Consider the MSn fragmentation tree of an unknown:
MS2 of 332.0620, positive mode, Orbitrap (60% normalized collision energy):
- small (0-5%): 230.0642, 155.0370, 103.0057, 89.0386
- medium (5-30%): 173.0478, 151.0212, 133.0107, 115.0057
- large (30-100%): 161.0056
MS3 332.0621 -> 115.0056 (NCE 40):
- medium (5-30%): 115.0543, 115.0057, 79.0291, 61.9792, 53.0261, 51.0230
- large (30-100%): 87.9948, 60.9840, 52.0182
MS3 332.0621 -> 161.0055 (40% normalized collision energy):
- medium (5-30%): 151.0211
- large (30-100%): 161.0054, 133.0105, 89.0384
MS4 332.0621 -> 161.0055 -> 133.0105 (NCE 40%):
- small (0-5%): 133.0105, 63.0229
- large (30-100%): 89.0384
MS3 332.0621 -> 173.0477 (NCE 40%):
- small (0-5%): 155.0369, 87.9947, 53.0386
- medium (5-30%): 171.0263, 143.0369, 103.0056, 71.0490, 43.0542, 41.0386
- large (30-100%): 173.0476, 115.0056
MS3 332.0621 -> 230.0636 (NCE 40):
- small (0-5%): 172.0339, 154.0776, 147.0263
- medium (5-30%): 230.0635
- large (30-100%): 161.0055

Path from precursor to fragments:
C16H15ClN3OS+ -(C12H11NOS)-> C4H4ClN2+
C16H15ClN3OS+ -(C7H10ClN3)-> C9H5OS+ -(CO)-> C8H5S+
C16H15ClN3OS+ -(C3H3ClN2)-> C13H12NOS+
Ion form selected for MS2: [M+H]+
Assigned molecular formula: C16H14ClN3OS
Q: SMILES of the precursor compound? O=C(c1cc2ccccc2s1)N1CC(Cn2cc(Cl)cn2)C1
